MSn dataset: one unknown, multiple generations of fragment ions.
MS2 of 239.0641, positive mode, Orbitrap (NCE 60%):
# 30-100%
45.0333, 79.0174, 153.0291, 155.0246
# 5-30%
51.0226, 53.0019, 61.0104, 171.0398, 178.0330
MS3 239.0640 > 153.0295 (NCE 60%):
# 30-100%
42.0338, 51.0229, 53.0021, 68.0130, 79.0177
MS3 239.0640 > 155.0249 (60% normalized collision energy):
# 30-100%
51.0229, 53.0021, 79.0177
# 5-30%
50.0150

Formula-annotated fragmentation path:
C8H10F3N2O3+ -(C2H5F3)-> C6H5N2O3+
C8H10F3N2O3+ -(C2H6F2O)-> C6H4FN2O2+
{"adduct": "[M+H]+", "formula": "C8H9F3N2O3", "smiles": "Cc1nn(CCO)c(C(F)(F)F)c1C(=O)O"}
